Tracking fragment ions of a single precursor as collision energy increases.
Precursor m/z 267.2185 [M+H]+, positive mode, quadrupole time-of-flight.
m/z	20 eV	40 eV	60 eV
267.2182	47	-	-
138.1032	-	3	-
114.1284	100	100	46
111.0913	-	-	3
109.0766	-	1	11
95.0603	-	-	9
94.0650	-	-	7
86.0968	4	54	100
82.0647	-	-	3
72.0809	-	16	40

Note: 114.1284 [C7H16N+] is the top peak at low CE, replaced by 86.0968 [C5H12N+] once the energy is high.
Fragments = 114.1284 C7H16N+, 109.0766 C6H9N2+, 86.0968 C5H12N+, 72.0809 C4H10N+
Formula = C14H26N4O
Smiles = CCCN(CCC)CC(=O)Nc1c(C)nn(C)c1C
